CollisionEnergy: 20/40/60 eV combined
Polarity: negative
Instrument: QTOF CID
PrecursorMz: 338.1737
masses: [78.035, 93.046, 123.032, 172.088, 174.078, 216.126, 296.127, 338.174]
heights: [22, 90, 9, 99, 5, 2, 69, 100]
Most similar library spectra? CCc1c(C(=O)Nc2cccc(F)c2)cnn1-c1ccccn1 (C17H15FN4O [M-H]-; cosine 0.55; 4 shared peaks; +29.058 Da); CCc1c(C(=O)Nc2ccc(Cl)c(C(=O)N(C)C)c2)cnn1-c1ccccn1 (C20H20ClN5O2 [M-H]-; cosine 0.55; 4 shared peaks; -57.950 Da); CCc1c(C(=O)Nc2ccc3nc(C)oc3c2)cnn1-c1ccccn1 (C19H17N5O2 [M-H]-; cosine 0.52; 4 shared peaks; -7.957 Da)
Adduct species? [M-H]-
Anyone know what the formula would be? C17H21N7O
Molecular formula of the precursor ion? C17H20N7O-
Main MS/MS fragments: 296.127 C14H14N7O-; 172.088 C10H10N3-; 123.032 C4H3N4O-; 93.046 C5H5N2-; 78.035 C5H4N-
Chemical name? 5-ethyl-N-{[4-(propan-2-yl)-4H-1,2,4-triazol-3-yl]methyl}-1-(pyridin-2-yl)-1H-pyrazole-4-carboxamide
Predicted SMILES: CCc1c(C(=O)NCc2nncn2C(C)C)cnn1-c1ccccn1
